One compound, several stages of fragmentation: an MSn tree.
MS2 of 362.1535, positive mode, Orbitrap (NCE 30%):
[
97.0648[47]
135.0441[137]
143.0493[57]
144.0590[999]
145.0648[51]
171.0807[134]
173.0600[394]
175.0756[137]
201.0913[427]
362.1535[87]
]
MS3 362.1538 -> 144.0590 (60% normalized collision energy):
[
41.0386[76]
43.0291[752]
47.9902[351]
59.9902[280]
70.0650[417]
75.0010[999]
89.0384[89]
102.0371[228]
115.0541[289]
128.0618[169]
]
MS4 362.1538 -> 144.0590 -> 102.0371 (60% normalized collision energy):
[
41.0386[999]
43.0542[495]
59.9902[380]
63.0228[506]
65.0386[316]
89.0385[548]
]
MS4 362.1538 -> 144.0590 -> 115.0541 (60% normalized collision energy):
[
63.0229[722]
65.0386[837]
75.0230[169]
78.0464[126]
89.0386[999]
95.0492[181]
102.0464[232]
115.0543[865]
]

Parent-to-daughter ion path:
C18H24N3O3S+ -(C13H14O3)-> C5H10N3S+ -(CH2N2)-> C4H8NS+
Adduct: [M+H]+
Formula: C18H23N3O3S
Smiles: C(Nc1nc(CCC)ns1)C1(c2ccc3c(c2)OCO3)CCOCC1
